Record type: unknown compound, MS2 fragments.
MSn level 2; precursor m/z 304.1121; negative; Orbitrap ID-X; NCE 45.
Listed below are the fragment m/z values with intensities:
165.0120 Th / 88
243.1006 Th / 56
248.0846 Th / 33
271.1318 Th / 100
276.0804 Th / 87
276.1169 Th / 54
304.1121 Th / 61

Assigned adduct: [M-H]-. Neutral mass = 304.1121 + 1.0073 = 305.1194 Da.
Q: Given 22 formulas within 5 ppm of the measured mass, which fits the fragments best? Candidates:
C13H21FNO4P +0.5 ppm, 63%
C15H19N3O2S -1.4 ppm, 92%
C7H21ClFN7OS -2.3 ppm, 71%
Taking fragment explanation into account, C15H19N3O2S ranks highest (-1.4 ppm; RDBE 8).
Main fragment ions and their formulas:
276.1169 C14H18N3OS-, loss of carbon monoxide (CO)
276.0804 C13H14N3O2S-, loss of ethylene (C2H4)
271.1318 C15H17N3O2-, loss of HS
243.1006 C13H13N3O2-, loss of C2H5S
165.0120 C7H5N2OS-, loss of C8H13NO
Substructures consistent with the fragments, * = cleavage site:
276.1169 *CSc1ncc(C(=O)NCC2(CC)CCC2)cc1N*
276.0804 *C1(CNC(=O)c2cnc3c(c2)NC(=O)CS3)CCC1
271.1318 *CC(=O)Nc1cc(C(=O)NCC2(CC)CCC2)cnc1*
165.0120 *c1cnc2c(c1)NC(=O)CS2
Formula C15H19N3O2S - structure CCC1(CNC(=O)c2cnc3c(c2)NC(=O)CS3)CCC1.
